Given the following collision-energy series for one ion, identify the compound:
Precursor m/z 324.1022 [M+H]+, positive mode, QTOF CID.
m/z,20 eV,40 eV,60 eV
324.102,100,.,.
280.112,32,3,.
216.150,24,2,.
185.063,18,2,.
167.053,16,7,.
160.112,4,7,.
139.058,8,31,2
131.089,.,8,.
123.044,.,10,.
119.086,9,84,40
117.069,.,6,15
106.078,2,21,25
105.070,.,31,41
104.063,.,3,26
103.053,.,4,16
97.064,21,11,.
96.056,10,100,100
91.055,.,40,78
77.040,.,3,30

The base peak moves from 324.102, C14H18N3O4S+, at the lowest energy to 96.056, C4H6N3+, at the highest.
{"fragments": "280.112 C13H18N3O2S+, 185.063 C9H13O2S+, 167.053 C9H11OS+, 139.058 C8H11S+, 119.086 C9H11+, 117.069 C9H9+, 106.078 C8H10+, 105.070 C8H9+", "formula": "C14H17N3O4S", "smiles": "C(=O)(O)c1c(NS(=O)(=O)c2c(C)cc(C)cc2C)cnn1C"}
